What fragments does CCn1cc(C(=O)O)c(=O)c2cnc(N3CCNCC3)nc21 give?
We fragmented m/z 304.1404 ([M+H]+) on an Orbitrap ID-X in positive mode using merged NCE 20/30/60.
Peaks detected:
m=70.0650 i=3 C4H8N+, m=95.0238 i=5, m=120.0555 i=2, m=121.0395 i=3, m=146.0348 i=4 C7H4N3O+, m=148.0504 i=18 C7H6N3O+, m=162.0661 i=13 C8H8N3O+, m=163.0614 i=5, m=187.0614 i=3 C9H7N4O+, m=188.0691 i=3 C9H8N4O+, m=189.0770 i=44 C9H9N4O+, m=191.0926 i=3 C9H11N4O+, m=215.0927 i=3 C11H11N4O+, m=217.1082 i=100 C11H13N4O+, m=233.0667 i=3 C10H9N4O3+, m=243.1238 i=5 C13H15N4O+, m=260.1500 i=9 C13H18N5O+, m=261.0976 i=8 C12H13N4O3+, m=304.1402 i=62 C14H18N5O3+
